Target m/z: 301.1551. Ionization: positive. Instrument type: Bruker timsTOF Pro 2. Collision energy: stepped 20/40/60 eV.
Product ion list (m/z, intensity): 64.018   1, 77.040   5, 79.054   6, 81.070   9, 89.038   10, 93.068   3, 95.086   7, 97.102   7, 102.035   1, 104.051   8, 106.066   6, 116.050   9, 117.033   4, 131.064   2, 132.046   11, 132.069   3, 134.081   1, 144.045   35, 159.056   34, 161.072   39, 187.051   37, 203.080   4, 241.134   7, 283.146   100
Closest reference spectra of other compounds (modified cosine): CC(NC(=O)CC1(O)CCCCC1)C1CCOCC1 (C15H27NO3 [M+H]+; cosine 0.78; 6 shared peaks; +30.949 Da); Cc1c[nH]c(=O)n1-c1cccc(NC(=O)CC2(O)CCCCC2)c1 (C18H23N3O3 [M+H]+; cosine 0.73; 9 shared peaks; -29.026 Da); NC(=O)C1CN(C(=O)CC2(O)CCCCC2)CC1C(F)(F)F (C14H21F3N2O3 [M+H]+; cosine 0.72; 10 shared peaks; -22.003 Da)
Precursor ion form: [M+H]+
Empirical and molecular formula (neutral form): C17H20N2O3
Precursor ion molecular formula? C17H21N2O3+
Product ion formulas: 283.146 C17H19N2O2+; 187.051 C10H7N2O2+; 161.072 C9H9N2O+
Q: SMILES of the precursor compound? O=C(CC1(O)CCCCC1)Nc1cccc(-c2ncco2)c1
